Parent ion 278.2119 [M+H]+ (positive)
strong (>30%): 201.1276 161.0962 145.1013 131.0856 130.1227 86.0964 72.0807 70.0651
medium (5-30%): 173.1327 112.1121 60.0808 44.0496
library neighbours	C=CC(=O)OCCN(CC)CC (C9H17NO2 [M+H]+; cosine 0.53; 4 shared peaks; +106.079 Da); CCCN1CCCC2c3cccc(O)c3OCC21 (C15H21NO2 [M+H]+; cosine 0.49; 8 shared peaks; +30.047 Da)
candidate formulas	C10H27N7S (-0.9 ppm), C17H27NO2 (+1.6 ppm), C14H28FNO3 (-2.5 ppm), C12H28ClN5 (+4.7 ppm)
formula	C17H27NO2
rdbe	5
class	Indanes
smiles	Cc1ccc(OCC(O)C(C)NC(C)C)c2c1CCC2
name	Zenidolol
instrument	Orbitrap ID-X
collision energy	NCE 45
